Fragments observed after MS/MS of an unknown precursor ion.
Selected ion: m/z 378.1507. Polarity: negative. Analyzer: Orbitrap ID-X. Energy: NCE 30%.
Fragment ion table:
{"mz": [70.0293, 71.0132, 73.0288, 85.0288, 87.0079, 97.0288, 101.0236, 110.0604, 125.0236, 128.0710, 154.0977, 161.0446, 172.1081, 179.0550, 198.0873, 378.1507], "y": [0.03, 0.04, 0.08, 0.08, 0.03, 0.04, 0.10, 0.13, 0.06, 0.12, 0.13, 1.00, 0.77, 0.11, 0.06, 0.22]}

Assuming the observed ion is [M-H]-, M is 378.1507 + 1.0073 = 379.1580 Da.
Got 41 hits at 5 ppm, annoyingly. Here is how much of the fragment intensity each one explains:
C13H20F3N7O3 0.0 ppm, 100%
C15H26FN3O5S +0.7 ppm, 96%
C14H25N3O9 -2.9 ppm, 100%
C10H21F4N7O4 -3.0 ppm, 96%
C11H25F3N5O4P -4.3 ppm, 96%
Coverage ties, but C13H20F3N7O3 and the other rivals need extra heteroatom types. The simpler C14H25N3O9 is right (-2.9 ppm; RDBE 4).
Peak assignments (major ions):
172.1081 C7H14N3O2-, loss of C7H10O7
161.0446 C6H9O5-, loss of C8H15N3O4
154.0977 C7H12N3O-, loss of C7H12O8
128.0710 C6H10NO2-, loss of C8H14N2O7
110.0604 C6H8NO-, loss of C8H16N2O8
Which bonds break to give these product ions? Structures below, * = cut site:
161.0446 *C1C(O)C(O)C(O)C(O)C1O
154.0977 *C(N)=NC1CC(N)C(*)OC1C
128.0710 *OC1OC(C)C(*)CC1N
110.0604 *C1CC(N)C(*)OC1C
This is Kasuminl (C14H25N3O9): CC1OC(OC2C(O)C(O)C(O)C(O)C2O)C(N)CC1N=C(N)C(=O)O
